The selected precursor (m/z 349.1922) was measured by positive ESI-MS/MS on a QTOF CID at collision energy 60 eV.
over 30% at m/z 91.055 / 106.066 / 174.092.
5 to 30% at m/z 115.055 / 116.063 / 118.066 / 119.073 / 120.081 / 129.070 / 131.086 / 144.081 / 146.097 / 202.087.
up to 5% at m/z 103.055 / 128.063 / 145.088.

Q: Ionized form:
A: [M+H]+
Q: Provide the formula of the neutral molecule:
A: C22H24N2O2
Q: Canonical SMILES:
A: O=C(Cc1ccc(N2CCCC2=O)cc1)N1CCC(c2ccccc2)C1
